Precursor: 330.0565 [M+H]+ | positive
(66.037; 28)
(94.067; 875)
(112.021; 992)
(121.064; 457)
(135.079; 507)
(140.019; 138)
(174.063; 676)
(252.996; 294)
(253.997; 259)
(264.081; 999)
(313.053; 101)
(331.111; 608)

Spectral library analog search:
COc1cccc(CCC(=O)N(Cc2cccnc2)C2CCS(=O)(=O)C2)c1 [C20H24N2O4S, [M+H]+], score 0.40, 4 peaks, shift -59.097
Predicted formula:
C14H16ClNO4S
Main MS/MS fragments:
313.053 C14H16ClNO3S+; 112.021 C5H6NS+; 94.067 C6H8N+
Canonical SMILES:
Cc1ccc(S(=O)(=O)N2CCCC3CC32C(=O)O)c(Cl)c1
Instrument:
Bruker timsTOF Pro 2
Collision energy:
20/40/60 eV combined
Collision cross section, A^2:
173.9
